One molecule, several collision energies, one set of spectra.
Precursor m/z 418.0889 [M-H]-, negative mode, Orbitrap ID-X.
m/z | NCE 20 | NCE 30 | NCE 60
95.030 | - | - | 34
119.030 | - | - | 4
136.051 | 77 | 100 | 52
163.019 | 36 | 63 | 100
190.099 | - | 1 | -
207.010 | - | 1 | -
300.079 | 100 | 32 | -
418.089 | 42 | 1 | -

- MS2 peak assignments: 300.079 C15H11FN3O3-
- Predicted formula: C19H18FN3O5S
- Which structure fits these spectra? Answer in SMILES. Cc1nn(C2CCS(=O)(=O)C2)c(C)c1NC(=O)c1cc(=O)c2ccc(F)cc2o1
